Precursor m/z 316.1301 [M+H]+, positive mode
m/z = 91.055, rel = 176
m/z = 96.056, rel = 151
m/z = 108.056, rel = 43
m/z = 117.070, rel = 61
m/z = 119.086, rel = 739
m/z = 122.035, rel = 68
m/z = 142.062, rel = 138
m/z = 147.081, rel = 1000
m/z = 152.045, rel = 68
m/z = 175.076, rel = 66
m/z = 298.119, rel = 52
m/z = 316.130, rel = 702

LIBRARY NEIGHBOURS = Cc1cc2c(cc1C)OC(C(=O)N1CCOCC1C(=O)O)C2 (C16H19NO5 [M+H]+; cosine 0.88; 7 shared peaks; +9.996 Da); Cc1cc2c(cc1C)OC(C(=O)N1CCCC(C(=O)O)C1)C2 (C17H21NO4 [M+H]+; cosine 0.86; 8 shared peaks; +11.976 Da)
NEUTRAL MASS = 315.1219
CANDIDATE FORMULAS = C13H18FN3O5 (-0.7 ppm), C9H17N9O2S (+0.7 ppm), C9H14F5N7 (-0.8 ppm), C16H17N3O4 (+2.9 ppm), C9H22FN5O2S2 (+9.3 ppm); 44 CHNOPSFCl formulas within 10 ppm
FORMULA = C16H17N3O4
SMILES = Cc1cc2c(cc1C)C(C(=O)Nc1ccn(CC(=O)O)n1)CO2
INSTRUMENT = Bruker timsTOF Pro 2
COLLISION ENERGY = stepped 20/40/60 eV
CCS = 178.0
